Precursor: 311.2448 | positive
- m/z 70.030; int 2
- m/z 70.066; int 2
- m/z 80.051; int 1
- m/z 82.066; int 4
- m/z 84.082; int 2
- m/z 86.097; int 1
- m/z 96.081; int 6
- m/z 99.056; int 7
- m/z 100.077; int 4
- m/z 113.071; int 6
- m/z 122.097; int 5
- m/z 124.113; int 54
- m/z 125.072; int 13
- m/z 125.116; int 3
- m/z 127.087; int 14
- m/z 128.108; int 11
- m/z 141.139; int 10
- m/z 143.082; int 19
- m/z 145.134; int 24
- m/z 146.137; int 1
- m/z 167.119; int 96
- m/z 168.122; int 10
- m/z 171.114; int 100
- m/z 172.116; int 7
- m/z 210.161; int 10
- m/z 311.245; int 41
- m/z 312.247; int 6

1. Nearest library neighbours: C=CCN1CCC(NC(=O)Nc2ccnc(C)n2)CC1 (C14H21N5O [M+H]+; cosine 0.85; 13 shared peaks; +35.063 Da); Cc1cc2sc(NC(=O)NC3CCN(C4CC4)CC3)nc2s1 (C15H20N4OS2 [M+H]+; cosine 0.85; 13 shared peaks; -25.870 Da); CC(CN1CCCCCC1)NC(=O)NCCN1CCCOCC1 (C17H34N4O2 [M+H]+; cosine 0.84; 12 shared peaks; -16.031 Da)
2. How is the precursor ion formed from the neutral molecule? [M+H]+
3. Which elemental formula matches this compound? C16H30N4O2
4. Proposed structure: C=CCN1CCC(NC(=O)NCCN2CCCOCC2)CC1
5. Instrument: Bruker timsTOF Pro 2
6. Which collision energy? 20/40/60 eV combined
7. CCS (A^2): 183.8
